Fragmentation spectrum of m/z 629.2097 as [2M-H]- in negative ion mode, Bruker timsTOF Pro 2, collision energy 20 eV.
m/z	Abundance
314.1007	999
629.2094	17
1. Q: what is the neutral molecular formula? C15H16F3NO3
2. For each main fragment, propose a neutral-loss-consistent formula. 314.1007 C15H15F3NO3-
